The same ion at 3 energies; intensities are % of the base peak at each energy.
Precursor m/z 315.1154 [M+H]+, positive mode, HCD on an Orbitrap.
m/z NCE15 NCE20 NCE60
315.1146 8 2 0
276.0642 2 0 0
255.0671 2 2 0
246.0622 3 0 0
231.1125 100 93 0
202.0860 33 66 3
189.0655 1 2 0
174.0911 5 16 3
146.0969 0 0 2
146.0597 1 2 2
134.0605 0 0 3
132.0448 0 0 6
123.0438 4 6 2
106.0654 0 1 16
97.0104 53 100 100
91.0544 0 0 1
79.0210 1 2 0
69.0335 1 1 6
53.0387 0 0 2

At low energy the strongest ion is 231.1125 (C13H15N2O2+), but at high energy 97.0104 (C5H5S+) outgrows it.
Assign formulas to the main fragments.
231.1125 C13H15N2O2+, 202.0860 C12H12NO2+, 174.0911 C11H12NO+, 106.0654 C7H8N+, 97.0104 C5H5S+
Molecular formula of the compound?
C17H18N2O2S
Best-matching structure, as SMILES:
O=C(Cc1ccc(NC(=O)C2CC2)cc1)NCc1cccs1
